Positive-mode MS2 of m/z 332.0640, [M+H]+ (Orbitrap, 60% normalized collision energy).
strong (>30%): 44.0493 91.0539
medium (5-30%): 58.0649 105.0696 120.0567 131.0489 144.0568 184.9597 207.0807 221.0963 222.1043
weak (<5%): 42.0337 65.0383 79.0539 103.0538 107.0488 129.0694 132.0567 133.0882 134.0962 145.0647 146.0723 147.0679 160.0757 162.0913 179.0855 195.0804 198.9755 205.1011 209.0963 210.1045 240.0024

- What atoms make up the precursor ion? C17H19BrNO+
- Fragment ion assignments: 222.1043 C16H14O+, 207.0807 C15H11O+, 144.0568 C10H8O+, 131.0489 C9H7O+, 120.0567 C8H8O+, 105.0696 C8H9+, 91.0539 C7H7+, 44.0493 C2H6N+
- Which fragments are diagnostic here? 91.0539 = benzyl/tropylium
- Which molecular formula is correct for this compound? C17H18BrNO
- Index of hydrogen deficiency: 9
- What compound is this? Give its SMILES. CN1CCc2cc(Br)c(O)cc2C(c2ccccc2)C1
